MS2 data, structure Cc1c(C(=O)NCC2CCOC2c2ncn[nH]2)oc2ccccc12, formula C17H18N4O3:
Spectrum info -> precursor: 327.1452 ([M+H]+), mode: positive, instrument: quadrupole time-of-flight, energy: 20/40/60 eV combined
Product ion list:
- TALL: 140.082 159.044 327.146
- MEDIUM: 77.039 103.054 122.072 134.072 152.082 195.088
- SHORT: 78.034 83.049 95.061 115.054 124.087 131.050 188.071
